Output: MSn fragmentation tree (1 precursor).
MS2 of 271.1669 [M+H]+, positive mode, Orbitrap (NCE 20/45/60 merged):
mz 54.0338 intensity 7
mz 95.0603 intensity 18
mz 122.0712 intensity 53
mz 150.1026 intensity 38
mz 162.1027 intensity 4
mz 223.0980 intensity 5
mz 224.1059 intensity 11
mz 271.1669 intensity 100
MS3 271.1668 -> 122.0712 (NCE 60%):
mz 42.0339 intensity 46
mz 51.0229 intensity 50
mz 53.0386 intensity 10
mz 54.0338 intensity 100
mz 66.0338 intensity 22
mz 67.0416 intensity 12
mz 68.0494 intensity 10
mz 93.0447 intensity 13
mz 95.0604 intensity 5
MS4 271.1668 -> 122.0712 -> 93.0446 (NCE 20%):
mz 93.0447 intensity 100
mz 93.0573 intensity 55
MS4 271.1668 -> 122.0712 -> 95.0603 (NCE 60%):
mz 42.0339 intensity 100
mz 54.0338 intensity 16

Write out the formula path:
C14H19N6+ -(C8H11N3)-> C6H8N3+ -(CH3N)-> C5H5N2+
C14H19N6+ -(C8H11N3)-> C6H8N3+ -(CHN)-> C5H7N2+
1. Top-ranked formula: C14H18N6
2. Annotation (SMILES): c12c(c(N)nn1C)CN(c1ncnc3c1CCCC3)C2
3. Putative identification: 1-methyl-5-(5,6,7,8-tetrahydroquinazolin-4-yl)-1H,4H,5H,6H-pyrrolo[3,4-c]pyrazol-3-amine
